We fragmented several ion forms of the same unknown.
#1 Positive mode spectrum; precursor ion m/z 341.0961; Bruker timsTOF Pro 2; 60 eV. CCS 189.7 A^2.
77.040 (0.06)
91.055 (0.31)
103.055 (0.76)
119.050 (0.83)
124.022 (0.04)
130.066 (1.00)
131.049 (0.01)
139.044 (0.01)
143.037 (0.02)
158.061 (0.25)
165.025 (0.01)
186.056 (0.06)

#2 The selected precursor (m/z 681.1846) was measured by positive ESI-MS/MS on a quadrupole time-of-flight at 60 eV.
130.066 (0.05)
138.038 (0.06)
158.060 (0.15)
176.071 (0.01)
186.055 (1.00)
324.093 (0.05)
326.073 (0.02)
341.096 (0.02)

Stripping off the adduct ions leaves 340.0888 from 341.0961 as [M+H]+; 340.0887 from 681.1846 as [2M+H]+.
Determine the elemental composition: C18H16N2O3S. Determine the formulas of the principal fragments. from the [2M+H]+ precursor, 186.055 C11H8NO2+, 158.060 C10H8NO+, 138.038 C7H8NS+, 130.066 C9H8N+. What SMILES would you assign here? c1cc(S(C)=O)ccc1NC(=O)c1ncoc1-c1ccc(C)cc1.
